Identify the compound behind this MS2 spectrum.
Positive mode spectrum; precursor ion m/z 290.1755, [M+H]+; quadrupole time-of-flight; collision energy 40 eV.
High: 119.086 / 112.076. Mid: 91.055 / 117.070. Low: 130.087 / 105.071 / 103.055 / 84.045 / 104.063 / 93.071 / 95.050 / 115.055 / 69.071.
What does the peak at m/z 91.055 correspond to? C7H7+
Loss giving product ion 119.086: C8H13NO3
Which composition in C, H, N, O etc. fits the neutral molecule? C17H23NO3
Tentative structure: Cc1ccccc1C(C)CC(=O)NC1CCC(C(=O)O)C1
